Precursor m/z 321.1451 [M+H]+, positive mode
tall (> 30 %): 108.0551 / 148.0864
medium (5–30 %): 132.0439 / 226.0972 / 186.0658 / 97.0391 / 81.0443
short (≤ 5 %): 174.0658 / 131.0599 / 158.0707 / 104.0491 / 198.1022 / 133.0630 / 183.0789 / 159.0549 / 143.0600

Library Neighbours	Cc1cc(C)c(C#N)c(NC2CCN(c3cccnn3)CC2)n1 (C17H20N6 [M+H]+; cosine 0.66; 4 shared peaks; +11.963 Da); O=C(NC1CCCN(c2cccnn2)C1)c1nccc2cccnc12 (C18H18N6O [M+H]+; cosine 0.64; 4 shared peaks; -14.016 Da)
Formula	C17H16N6O
Smiles	c1(=O)ccc(-c2ccncc2)nn1CC1CN(c2ncccn2)C1
Instrument	Orbitrap ID-X
Collision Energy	NCE 60
